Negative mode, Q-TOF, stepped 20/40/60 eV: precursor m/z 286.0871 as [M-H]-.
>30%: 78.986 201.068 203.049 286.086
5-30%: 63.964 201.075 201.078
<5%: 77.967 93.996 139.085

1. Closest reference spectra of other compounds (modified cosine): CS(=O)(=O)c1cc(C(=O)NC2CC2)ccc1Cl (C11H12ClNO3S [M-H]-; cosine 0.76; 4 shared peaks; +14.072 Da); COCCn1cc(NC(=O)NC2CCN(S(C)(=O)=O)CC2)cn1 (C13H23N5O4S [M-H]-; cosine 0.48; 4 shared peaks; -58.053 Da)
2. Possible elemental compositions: C11H17N3O4S (+1.4 ppm), C11H15ClFN5O (-1.9 ppm), C14H13F4NO (+3.7 ppm), C12H10FN7O (+4.5 ppm), C8H16ClF2N5O2 (-5.9 ppm); 40 CHNOPSFCl formulas within 10 ppm
3. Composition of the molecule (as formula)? C11H17N3O4S
4. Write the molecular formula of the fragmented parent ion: C11H16N3O4S-
5. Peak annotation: 203.049 C7H11N2O3S-; 78.986 CH3O2S-; 77.967 NO2S-; 63.964 O2S-
6. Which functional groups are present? amide, sulfonamide, piperidine
7. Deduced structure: Cc1cc(C(=O)NC2CCCN(S(C)(=O)=O)C2)on1
8. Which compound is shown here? N-(1-methanesulfonylpiperidin-3-yl)-3-methyl-1,2-oxazole-5-carboxamide
